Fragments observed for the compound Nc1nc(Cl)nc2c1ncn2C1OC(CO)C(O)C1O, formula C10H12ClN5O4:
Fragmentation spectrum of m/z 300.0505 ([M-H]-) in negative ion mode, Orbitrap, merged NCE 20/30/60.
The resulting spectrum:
66.0094 / 18, 132.0313 / 81 (C5H2N5-), 168.0078 / 59 (C5H3ClN5-), 264.0731 / 21 (C10H10N5O4-), 300.0495 / 100 (C10H11ClN5O4-)
